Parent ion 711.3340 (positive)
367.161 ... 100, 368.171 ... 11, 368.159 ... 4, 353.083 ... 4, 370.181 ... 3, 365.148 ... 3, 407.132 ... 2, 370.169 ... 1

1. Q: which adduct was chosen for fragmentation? [2M+Na]+
2. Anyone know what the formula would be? C19H24N2O4
3. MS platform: Bruker timsTOF Pro 2
4. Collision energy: 20 eV
5. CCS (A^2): 259.9
